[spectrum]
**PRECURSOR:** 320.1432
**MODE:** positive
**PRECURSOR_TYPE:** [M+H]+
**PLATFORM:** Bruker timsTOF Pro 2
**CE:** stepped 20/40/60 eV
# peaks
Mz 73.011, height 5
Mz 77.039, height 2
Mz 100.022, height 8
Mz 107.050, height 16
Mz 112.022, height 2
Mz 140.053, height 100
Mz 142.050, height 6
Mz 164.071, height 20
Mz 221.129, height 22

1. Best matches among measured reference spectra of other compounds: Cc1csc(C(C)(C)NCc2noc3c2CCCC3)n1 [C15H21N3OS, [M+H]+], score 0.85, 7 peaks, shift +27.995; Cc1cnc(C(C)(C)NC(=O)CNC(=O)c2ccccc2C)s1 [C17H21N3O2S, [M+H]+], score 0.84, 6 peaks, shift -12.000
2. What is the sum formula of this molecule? C16H21N3O2S
3. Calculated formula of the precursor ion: C16H22N3O2S+
4. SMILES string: Cc1csc(C(C)(C)NCc2cccc(OCC(N)=O)c2)n1
